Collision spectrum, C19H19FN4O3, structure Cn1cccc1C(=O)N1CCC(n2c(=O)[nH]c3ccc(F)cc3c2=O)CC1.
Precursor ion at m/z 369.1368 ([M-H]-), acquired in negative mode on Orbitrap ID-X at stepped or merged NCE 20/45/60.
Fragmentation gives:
41.998 18 CNO-
136.020 18
179.025 100
369.136 90 C19H18FN4O3-
